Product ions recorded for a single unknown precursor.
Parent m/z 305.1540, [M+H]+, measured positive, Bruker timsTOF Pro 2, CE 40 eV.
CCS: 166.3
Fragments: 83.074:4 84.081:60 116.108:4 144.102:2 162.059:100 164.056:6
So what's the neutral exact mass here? 304.1457. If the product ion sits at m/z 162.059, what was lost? C7H13NO2. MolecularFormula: C13H24N2O4S. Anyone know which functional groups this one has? amide, sulfonamide, piperidine, morpholine. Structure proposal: CCC1CN(C(=O)C2CCCCN2S(C)(=O)=O)CCO1. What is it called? 2-ethyl-4-(1-methanesulfonylpiperidine-2-carbonyl)morpholine.
